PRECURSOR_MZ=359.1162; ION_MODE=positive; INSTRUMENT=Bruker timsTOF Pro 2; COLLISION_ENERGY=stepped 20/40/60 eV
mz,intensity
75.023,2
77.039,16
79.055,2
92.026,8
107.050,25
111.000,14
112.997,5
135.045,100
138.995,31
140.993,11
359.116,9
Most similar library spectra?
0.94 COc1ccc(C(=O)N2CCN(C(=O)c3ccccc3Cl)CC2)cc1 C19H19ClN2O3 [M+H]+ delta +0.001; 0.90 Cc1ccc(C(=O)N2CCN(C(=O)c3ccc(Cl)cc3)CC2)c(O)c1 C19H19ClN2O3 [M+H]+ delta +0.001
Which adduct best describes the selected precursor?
[M+H]+
Molecular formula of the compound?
C19H19ClN2O3
Give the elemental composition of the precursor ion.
C19H20ClN2O3+
Main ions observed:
138.995 C7H4ClO+, 135.045 C8H7O2+, 111.000 C6H4Cl+, 107.050 C7H7O+, 77.039 C6H5+
Annotation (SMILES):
COc1cccc(C(=O)N2CCN(C(=O)c3ccccc3Cl)CC2)c1
